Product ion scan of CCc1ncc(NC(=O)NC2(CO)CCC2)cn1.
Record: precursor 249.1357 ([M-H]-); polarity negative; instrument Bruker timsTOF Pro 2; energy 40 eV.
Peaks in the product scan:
122.072:999[C6H8N3-] 107.050:225 98.026:46[C4H4NO2-]
CCS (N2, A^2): 161.7
